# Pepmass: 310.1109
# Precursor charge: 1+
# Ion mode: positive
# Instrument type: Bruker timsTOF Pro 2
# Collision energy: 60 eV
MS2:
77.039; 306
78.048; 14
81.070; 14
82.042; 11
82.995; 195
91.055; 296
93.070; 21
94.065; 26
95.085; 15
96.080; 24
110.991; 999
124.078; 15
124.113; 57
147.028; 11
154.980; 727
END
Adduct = [M+H]+
Formula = C15H19NO4S
Smiles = COC1CC(N(C)C(=O)c2ccc(C(=O)O)s2)C12CCC2
Name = 5-({3-methoxyspiro[3.3]heptan-1-yl}(methyl)carbamoyl)thiophene-2-carboxylic acid
